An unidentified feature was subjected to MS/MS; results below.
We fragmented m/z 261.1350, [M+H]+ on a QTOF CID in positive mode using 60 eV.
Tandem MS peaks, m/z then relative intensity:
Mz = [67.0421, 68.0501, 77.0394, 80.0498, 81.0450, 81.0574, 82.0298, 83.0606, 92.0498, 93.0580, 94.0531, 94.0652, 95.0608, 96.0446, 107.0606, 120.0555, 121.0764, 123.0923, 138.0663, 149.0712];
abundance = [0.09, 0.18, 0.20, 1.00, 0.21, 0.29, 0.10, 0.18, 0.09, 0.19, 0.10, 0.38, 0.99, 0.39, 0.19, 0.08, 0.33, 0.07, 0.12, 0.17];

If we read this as [M+H]+, the neutral should be 261.1350 - 1.0073 = 260.1277 Da.
Mass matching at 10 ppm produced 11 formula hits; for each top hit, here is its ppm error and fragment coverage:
C13H16N4O2 +1.5 ppm, 100%
C10H17FN4O3 -2.9 ppm, 95%
C8H17ClN8 +4.8 ppm, 97%
C11H21N2O3P -4.8 ppm, 95%
For C13H16N4O2, m/z 82.0298 corresponds to C4H4NO+; C8H17ClN8 offers no such fragment.
Fragment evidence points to C13H16N4O2; deviation +1.5 ppm, 8 rings plus double bonds.
Subformula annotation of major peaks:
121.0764 C7H9N2+, loss of C6H8N2O2
107.0606 C6H7N2+, loss of C7H10N2O2
96.0446 C5H6NO+, loss of C8H11N3O
95.0608 C5H7N2+, loss of C8H10N2O2
93.0580 C6H7N+, loss of C7H10N3O2
81.0450 C4H5N2+, loss of C9H12N2O2
80.0498 C5H6N+, loss of C8H11N3O2
Likely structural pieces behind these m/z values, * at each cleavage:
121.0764 *c1cc(C2CC2)n(C)n1
107.0606 *c1cc(C2CC2)n(*)n1
96.0446 *Cc1cc(C)no1
81.0450 *c1cc(*)n(C)n1
Output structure Cc1cc(CNC(=O)c2cc(C3CC3)n(C)n2)on1, formula C13H16N4O2.
